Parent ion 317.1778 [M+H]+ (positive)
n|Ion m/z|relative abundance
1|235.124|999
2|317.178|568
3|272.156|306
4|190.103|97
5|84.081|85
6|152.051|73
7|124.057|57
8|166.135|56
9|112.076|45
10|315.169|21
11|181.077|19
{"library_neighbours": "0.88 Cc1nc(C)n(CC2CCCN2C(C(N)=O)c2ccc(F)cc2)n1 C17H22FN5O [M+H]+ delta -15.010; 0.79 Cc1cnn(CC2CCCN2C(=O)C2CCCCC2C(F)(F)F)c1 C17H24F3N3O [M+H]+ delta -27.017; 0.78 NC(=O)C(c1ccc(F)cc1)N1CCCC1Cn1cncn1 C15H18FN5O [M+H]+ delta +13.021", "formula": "C17H21FN4O", "groups": "amide; tertiary amine; benzene ring; pyrrolidine; pyrazole; aryl fluoride", "smiles": "Cc1cnn(CC2CCCN2C(C(N)=O)c2ccc(F)cc2)c1", "instrument": "Bruker timsTOF Pro 2", "collision_energy": "20 eV", "ccs": "171.8"}
